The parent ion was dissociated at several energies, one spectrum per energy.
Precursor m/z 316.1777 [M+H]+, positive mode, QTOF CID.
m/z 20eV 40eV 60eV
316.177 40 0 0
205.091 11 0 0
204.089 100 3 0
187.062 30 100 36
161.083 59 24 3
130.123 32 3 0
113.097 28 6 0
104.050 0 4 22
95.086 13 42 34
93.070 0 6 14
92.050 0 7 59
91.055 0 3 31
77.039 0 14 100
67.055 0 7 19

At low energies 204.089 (C9H10N5O+) dominates the spectrum; 77.039 (C6H5+) does so at high energies.
Question: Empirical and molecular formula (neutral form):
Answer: C16H21N5O2
Question: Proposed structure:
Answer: CC1(CNC(=O)Nc2cnn(-c3ccccc3)n2)CCCCO1
